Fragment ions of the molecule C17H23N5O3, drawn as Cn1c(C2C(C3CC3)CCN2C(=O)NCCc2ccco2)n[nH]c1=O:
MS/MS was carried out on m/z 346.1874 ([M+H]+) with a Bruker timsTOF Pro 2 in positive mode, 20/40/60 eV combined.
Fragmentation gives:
(81.0708 11) (C6H9+), (100.0508 16) (C3H6N3O+), (110.0967 100) (C7H12N+), (112.0508 7) (C4H6N3O+), (192.1132 9) (C10H14N3O+), (209.1399 59) (C10H17N4O+), (235.1195 24) (C11H15N4O2+), (346.1871 8) (C17H24N5O3+)
Ion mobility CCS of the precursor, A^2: 179.3
